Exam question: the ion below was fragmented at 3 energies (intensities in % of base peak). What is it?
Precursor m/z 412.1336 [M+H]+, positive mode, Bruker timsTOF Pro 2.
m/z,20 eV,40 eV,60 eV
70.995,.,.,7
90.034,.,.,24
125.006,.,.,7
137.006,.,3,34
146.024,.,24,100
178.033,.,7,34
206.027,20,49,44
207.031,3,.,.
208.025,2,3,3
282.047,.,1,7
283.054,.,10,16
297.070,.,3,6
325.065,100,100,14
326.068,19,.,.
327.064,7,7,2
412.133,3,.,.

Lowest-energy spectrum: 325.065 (C17H13N2O3S+) on top. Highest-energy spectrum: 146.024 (C8H4NO2+) on top.
{"fragments": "325.065 C17H13N2O3S+; 283.054 C15H11N2O2S+; 206.027 C10H8NO2S+; 178.033 C9H8NOS+; 146.024 C8H4NO2+; 90.034 C6H4N+", "formula": "C21H21N3O4S", "name": "4-methyl-2-(5-methylfuran-2-yl)-N-[2-(morpholine-4-carbonyl)phenyl]-1,3-thiazole-5-carboxamide", "smiles": "Cc1ccc(-c2nc(C)c(C(=O)Nc3ccccc3C(=O)N3CCOCC3)s2)o1"}
